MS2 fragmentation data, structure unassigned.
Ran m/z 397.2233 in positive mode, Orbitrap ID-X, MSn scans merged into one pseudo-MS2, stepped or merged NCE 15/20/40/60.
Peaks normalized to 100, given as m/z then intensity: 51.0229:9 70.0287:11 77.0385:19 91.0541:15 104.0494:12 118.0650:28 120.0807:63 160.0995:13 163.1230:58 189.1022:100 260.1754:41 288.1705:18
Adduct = [M+H]+
Formula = C22H28N4O3
Smiles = CC(C)C(NC(=O)N1CCN(c2ccccc2)CC1)C(=O)Nc1ccc(O)cc1
